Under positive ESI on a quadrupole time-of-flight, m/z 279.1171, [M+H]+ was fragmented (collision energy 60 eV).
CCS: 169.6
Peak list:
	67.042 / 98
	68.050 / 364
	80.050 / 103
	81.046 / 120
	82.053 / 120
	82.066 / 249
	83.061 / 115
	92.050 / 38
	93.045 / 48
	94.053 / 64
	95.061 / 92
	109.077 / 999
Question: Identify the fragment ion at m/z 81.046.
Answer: C4H5N2+
Question: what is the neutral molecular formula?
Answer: C14H18N2O2S
Question: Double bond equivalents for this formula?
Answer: 7
Question: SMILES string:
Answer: Cc1ccc(S(=O)(=O)CCc2cnn(C)c2)cc1C
